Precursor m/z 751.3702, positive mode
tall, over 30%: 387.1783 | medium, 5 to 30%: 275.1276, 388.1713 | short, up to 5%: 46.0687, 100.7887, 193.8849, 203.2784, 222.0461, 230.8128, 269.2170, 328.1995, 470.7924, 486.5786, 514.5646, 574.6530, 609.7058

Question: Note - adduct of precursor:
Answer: [2M+Na]+
Question: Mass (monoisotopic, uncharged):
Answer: 364.1899
Question: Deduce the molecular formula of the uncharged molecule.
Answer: C21H24N4O2
Question: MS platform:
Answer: Bruker timsTOF Pro 2
Question: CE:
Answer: 60 eV
Question: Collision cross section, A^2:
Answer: 284.0
